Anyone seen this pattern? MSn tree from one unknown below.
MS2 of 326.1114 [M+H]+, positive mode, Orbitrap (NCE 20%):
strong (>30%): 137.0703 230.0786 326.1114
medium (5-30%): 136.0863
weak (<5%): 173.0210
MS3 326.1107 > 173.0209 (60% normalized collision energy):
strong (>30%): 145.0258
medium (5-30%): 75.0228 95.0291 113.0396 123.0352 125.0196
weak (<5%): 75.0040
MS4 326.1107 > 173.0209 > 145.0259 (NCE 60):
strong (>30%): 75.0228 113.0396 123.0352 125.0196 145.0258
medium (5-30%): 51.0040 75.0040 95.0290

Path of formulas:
C15H15F3N3O2+ -(C7H11N3O)-> C8H4F3O+ -(CO)-> C7H4F3+
FORMULA	C15H14F3N3O2
SMILES	O=C(NCCCn1ncccc1=O)c1ccc(C(F)(F)F)cc1
